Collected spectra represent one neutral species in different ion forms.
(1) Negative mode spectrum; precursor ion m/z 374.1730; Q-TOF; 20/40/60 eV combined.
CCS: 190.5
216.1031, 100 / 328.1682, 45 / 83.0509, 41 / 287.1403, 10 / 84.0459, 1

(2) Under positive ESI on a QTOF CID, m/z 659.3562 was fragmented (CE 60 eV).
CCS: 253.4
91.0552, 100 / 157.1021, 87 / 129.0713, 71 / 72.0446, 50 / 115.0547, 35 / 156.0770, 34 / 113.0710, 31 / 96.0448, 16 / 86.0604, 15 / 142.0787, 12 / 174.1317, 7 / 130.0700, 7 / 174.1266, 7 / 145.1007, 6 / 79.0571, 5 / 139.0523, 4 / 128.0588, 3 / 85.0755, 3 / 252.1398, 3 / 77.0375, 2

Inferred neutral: 329.1748 from 374.1730 as [M+HCOO]-; 329.1745 from 659.3562 as [2M+H]+
{"formula": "C18H23N3O3", "fragments": "from the [M+HCOO]- precursor, 328.1682 C18H22N3O3-; 287.1403 C16H19N2O3-; 216.1031 C13H14NO2-; 83.0509 C5H7O-", "smiles": "C1CCC1(CO)C(NC(=O)Nc1c(C)noc1C)c1ccccc1"}
